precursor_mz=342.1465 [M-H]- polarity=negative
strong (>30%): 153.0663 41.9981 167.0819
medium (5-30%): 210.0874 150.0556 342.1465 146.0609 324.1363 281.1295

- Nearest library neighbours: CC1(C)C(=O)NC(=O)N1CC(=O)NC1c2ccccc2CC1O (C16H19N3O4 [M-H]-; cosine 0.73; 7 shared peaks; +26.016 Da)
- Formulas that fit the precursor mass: C18H27ClFNS (+0.3 ppm), C12H27Cl2N5O2 (-1.2 ppm), C18H21N3O4 (+1.7 ppm), C15H28ClF2NOS (-3.0 ppm), C16H26NO5P (-3.2 ppm); 24 CHNOPSFCl formulas within 5 ppm
- Composition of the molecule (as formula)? C18H21N3O4
- In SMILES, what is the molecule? O=C(CN1C(=O)NC2(CCCC2)C1=O)NC1c2ccccc2CC1O
- Instrument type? Orbitrap ID-X
- Energy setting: 45% (normalized)
